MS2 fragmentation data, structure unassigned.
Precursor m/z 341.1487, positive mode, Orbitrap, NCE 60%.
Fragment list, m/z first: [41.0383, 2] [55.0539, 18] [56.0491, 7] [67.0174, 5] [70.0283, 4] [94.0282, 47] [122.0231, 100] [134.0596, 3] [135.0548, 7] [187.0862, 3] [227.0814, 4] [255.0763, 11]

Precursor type [M+H]+; M(neutral) = 341.1487 - 1.0073 = 340.1414 Da.
Within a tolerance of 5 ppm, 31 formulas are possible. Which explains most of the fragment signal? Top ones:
C14H21ClN6O2 -0.1 ppm, 98%
C13H21N6O3P +0.4 ppm, 98%
C12H17FN8O3 +1.9 ppm, 100%
C19H20N2O4 -2.6 ppm, 100%
C12H20N8O2S -4.6 ppm, 100%
Parsimony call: C19H20N2O4 (-2.6 ppm, RDBE 11) beats C12H17FN8O3, which covers the fragments equally but needs more heteroatom kinds.
Interpreting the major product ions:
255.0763 C14H11N2O3+, loss of C5H10O
227.0814 C13H11N2O2+, loss of C6H10O2
135.0548 C7H7N2O+, loss of C12H14O3
134.0596 C8H8NO+, loss of C11H13NO3
122.0231 C6H4NO2+, loss of C13H17NO2
94.0282 C5H4NO+, loss of C14H17NO3
55.0539 C4H7+, loss of C15H14N2O4
With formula C19H20N2O4, the structure that explains the spectrum is COC(=O)c1ccccc1N(C)C(=O)c1ccnc(OCC2CC2)c1.
